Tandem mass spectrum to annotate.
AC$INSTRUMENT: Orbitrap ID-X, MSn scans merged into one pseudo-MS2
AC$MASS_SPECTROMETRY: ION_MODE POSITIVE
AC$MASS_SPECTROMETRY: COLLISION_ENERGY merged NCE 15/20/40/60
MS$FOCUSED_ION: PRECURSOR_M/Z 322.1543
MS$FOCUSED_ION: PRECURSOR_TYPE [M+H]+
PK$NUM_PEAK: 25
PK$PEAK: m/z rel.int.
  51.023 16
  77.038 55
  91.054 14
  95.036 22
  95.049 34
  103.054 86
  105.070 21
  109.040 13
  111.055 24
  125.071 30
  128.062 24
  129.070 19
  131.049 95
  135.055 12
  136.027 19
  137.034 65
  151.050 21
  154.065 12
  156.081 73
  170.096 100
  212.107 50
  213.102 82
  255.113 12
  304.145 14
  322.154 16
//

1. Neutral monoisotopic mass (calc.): 321.1477
2. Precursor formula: C19H20N3O2+
3. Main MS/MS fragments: 213.102 C13H13N2O+, 170.096 C12H12N+, 156.081 C11H10N+, 137.034 C6H5N2O2+, 131.049 C9H7O+, 125.071 C6H9N2O+, 103.054 C8H7+, 77.038 C6H5+
4. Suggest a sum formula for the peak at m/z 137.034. C6H5N2O2+
5. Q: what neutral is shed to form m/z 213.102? C6H7NO
6. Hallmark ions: 77.038 = phenyl
7. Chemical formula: C19H19N3O2
8. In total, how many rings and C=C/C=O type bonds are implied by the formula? 12
9. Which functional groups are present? amide; methoxy; benzene ring; pyridine
10. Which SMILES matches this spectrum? COc1ncccc1NC(=O)CC(c1ccccc1)n1cccc1
